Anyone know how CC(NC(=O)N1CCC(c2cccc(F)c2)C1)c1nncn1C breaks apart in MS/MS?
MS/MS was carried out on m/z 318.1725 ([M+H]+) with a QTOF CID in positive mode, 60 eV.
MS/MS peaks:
69.045	6	C3H5N2+
82.040	6	C3H4N3+
84.056	10	C3H6N3+
109.045	40	C7H6F+
110.072	100	C5H8N3+
129.070	5	C10H9+
134.052	6	C9H7F+
149.077	10	C10H10F+
CCS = 178.8
